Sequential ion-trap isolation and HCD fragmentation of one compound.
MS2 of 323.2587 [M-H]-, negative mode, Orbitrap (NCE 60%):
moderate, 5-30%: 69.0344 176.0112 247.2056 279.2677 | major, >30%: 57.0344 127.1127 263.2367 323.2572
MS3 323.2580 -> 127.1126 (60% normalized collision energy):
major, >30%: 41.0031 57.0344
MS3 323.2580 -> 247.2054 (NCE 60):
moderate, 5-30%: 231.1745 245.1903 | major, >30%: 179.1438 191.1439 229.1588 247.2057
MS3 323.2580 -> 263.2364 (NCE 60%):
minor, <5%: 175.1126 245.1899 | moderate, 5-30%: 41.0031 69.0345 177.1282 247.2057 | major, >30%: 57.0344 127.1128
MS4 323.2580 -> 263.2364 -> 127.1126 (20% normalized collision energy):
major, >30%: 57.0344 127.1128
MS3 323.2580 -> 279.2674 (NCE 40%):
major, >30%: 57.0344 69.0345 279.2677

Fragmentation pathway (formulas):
C20H35O3- -(C12H20O2)-> C8H15O-
C20H35O3- -(C3H8O2)-> C17H27O-
C20H35O3- -(C2H4O2)-> C18H31O- -(C10H16)-> C8H15O-
C20H35O3- -(CO2)-> C19H35O-
Formula	C20H36O3
Class	Prenol lipids / Diterpenoids
Smiles	CC(CCC1C(C)(O)CCC2C(C)(C)CCCC21C)CC(=O)O
Name	Labdanolic acid
